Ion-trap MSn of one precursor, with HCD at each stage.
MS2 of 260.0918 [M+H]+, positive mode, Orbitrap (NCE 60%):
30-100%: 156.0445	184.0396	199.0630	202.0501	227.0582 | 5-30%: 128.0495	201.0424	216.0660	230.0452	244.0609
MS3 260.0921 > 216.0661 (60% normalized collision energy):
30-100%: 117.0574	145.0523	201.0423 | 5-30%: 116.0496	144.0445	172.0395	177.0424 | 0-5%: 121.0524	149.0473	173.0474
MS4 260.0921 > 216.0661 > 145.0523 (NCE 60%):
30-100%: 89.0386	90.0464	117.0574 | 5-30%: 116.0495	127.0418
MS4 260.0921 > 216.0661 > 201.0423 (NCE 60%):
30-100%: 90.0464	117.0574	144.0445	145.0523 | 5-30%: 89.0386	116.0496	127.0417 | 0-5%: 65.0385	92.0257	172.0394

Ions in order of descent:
C14H14NO4+ -(C2H4O)-> C12H10NO3+ -(CH3)-> C11H7NO3+
Formula	C14H13NO4
Smiles	COc1ccc2c(OC)c3ccoc3nc2c1OC
Name	Skimmianine
